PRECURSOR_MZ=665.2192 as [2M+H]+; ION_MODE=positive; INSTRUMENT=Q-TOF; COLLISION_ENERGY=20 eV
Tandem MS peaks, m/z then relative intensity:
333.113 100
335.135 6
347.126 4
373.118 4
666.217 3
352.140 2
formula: C14H16N6O2S
precursor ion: C28H33N12O4S2+
fragments: 333.113 C14H17N6O2S+
